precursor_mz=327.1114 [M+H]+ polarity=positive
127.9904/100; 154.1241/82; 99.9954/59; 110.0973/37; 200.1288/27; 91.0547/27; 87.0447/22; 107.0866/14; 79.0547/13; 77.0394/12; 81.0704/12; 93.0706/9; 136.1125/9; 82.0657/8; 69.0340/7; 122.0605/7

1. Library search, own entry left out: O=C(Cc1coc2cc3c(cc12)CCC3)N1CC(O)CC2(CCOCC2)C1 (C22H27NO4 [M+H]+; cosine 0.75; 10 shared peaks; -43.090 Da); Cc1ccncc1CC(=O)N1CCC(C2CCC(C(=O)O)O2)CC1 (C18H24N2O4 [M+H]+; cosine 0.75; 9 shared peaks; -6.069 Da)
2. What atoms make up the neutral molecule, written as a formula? C15H19ClN2O4
3. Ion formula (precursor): C15H20ClN2O4+
4. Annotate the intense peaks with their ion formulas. 154.1241 C9H16NO+, 127.9904 C5H3ClNO+, 99.9954 C4H3ClN+
5. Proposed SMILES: O=C(O)C1CCC(C2CCN(C(=O)c3cc(Cl)c[nH]3)CC2)O1
6. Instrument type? Bruker timsTOF Pro 2
7. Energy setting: 60 eV
8. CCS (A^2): 170.0
